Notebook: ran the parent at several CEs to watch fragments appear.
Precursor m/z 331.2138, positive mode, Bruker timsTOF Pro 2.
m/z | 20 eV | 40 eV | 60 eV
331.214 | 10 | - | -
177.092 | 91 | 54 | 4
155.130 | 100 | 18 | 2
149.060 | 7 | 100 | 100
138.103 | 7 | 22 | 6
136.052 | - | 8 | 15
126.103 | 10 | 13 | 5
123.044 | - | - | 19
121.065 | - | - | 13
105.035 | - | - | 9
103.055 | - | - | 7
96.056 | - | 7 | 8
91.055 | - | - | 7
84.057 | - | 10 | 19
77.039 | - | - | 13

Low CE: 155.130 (C7H15N4+) most intense. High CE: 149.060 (C9H9O2+) most intense.
Q: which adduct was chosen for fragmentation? [M+H]+. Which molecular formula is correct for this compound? C18H26N4O2. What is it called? [1-(2,3-dihydro-1,4-benzodioxin-6-yl)propyl][(5-methyl-4-propyl-4H-1,2,4-triazol-3-yl)methyl]amine. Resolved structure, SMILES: CCCn1c(C)nnc1CNC(CC)c1ccc2c(c1)OCCO2.
